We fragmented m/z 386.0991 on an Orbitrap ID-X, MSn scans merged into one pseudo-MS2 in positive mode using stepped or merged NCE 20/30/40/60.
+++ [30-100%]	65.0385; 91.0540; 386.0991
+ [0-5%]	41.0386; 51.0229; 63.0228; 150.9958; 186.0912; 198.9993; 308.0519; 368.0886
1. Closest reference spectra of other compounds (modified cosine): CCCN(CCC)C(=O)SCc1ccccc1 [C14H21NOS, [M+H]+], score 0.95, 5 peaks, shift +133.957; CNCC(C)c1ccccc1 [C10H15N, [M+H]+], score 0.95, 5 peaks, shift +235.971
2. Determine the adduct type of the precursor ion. [M+H]+
3. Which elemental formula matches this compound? C19H19N3O2S2
4. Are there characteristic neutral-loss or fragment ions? 91.0540 = benzyl/tropylium
5. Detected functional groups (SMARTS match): lactam, thioether, benzene ring, thiophene, pyrimidine
6. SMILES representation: CSc1nc2ccsc2c(=O)n1CC1CC(=O)N(Cc2ccccc2)C1
